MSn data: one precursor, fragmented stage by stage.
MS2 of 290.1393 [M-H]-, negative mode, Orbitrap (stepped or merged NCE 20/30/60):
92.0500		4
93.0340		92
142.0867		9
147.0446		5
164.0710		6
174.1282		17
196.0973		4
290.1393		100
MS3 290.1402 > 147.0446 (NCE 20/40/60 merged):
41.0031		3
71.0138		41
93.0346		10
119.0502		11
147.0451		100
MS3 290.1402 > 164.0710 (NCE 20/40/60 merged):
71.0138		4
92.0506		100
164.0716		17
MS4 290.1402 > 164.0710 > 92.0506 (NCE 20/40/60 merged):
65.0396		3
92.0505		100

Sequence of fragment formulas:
C16H20NO4- -(C7H13NO2)-> C9H7O2-
C16H20NO4- -(C7H10O2)-> C9H10NO2- -(C3H4O2)-> C6H6N-
Q: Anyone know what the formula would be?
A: C16H21NO4
Q: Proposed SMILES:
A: CC(Oc1ccccc1)C(=O)N1CCC(CC(=O)O)CC1
